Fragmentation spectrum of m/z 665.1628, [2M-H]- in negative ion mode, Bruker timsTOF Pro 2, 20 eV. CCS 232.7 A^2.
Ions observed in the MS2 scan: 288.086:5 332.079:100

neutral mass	333.0846
formula	C14H17F2NO4S
